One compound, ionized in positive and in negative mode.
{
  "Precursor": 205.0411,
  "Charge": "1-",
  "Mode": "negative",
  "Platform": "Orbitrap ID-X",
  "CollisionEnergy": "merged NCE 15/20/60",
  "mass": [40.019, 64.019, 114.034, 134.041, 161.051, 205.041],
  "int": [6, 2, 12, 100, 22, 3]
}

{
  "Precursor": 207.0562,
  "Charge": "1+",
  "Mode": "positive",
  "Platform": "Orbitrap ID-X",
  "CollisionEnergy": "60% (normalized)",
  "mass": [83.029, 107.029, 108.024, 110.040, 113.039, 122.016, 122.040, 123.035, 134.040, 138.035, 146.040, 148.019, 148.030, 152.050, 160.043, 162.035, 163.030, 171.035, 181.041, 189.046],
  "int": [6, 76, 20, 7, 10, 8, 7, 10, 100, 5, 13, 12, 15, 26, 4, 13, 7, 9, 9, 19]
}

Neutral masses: 206.0484 from 205.0411 as [M-H]-; 206.0489 from 207.0562 as [M+H]+.
{"formula": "C10H7FN2O2", "fragments": "from the [M+H]+ precursor, 189.046 C10H6FN2O+, 171.035 C10H4FN2+, 146.040 C9H5FN+, 113.039 C6H6FO+, 107.029 C7H4F+", "name": "5-FLUORO-2-(1H-PYRAZOL-1-YL)BENZOIC ACID", "smiles": "O=C(O)c1cc(F)ccc1-n1cccn1"}
